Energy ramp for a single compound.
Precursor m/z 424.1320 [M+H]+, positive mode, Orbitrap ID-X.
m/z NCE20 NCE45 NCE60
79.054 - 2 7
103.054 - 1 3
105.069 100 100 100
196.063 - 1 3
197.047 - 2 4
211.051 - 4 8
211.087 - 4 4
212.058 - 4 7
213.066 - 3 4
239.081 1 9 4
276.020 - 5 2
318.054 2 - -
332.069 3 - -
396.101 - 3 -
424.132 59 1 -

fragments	105.069 C8H9+
formula	C22H21N3O4S
smiles	CCN1C(=O)c2cc(S(=O)(=O)NCc3cccc(C)c3)ccc2Oc2cccnc21
